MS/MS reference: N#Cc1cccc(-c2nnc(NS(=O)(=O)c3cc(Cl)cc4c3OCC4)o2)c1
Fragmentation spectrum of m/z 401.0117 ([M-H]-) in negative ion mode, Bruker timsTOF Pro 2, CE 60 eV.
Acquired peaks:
30-100%	256.980 / 153.011 [C8H6ClO-]
5-30%	114.035 / 193.016 / 103.968 / 167.998 / 152.003 / 216.972
0-5%	232.969
Ion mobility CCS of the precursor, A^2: 190.1
